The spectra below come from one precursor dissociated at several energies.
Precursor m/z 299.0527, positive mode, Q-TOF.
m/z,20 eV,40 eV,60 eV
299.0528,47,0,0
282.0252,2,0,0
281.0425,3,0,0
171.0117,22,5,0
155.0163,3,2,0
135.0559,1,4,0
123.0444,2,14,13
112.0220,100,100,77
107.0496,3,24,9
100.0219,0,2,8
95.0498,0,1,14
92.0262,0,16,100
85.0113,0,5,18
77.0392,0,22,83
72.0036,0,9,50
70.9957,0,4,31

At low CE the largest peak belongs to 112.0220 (C5H6NS+); by high CE, 92.0262 (C6H4O+) is largest.
Question: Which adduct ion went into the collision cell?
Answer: [M+H]+
Question: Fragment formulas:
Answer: 171.0117 C7H7O3S+; 112.0220 C5H6NS+; 107.0496 C7H7O+; 95.0498 C6H7O+; 92.0262 C6H4O+; 77.0392 C6H5+
Question: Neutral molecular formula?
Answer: C12H14N2O3S2
Question: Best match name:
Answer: 4-methoxy-N-[(4-methyl-1,3-thiazol-2-yl)methyl]benzene-1-sulfonamide
Question: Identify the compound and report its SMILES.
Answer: COc1ccc(S(=O)(=O)NCc2nc(C)cs2)cc1
